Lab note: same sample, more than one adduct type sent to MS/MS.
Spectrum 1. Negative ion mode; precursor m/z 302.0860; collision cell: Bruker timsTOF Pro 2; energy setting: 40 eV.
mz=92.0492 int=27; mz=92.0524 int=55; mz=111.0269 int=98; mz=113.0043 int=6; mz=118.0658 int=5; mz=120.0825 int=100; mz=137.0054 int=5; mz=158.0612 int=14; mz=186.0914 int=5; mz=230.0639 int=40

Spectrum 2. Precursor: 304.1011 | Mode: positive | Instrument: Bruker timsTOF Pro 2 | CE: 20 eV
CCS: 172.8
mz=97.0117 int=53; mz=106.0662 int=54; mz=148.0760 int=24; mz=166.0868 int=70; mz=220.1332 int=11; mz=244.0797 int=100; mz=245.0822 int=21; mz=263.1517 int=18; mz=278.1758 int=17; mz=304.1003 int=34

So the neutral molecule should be 303.0933 from 302.0860 as [M-H]-, 303.0938 from 304.1011 as [M+H]+.
Suggest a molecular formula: C16H17NO3S
Interpreted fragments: from the [M+H]+ precursor, 244.0797 C14H14NOS+; 166.0868 C9H12NO2+; 148.0760 C9H10NO+; 106.0662 C7H8N+; 97.0117 C5H5S+
Identify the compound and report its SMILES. O=C(O)CCc1ccc(NC(=O)CCc2cccs2)cc1
